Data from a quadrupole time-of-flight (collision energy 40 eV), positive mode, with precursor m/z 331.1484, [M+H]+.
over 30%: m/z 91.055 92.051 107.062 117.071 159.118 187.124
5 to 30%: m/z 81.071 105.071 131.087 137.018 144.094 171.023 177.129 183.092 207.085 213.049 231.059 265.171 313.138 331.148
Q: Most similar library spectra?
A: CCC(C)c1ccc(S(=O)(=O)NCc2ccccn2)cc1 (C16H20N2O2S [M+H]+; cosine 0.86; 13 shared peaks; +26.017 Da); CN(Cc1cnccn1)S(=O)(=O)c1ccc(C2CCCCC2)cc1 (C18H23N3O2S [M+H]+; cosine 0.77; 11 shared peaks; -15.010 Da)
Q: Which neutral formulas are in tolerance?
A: C12H21F3N2O5 (+2.6 ppm), C18H22N2O2S (+2.8 ppm), C14H22N2O7 (-4.8 ppm), C11H22F3N4O2P (-6.4 ppm), C15H26N2O2S2 (-7.4 ppm); 59 CHNOPSFCl formulas within 10 ppm
Q: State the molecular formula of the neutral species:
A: C18H22N2O2S
Q: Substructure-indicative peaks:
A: 91.055 = benzyl/tropylium
Q: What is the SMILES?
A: O=S(=O)(NCc1ccccn1)c1ccc(C2CCCCC2)cc1
Q: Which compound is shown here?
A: 4-cyclohexyl-N-[(pyridin-2-yl)methyl]benzene-1-sulfonamide
